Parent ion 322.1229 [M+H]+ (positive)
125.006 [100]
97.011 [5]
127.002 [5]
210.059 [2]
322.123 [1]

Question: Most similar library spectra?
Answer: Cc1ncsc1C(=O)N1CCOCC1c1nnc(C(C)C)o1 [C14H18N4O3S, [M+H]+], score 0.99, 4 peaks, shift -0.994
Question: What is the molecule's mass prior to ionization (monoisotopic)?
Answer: 321.1147
Question: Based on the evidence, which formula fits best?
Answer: C15H19N3O3S
Question: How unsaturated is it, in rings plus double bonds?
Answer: 8
Question: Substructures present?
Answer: amide; morpholine; thiophene
Question: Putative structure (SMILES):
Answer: Cc1ccc(C(=O)N2CCOCC2c2nnc(C(C)C)o2)s1
Question: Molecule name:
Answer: 4-(5-methylthiophene-2-carbonyl)-3-[5-(propan-2-yl)-1,3,4-oxadiazol-2-yl]morpholine
Question: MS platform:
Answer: Bruker timsTOF Pro 2
Question: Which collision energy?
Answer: 20/40/60 eV combined
Question: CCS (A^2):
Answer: 174.3
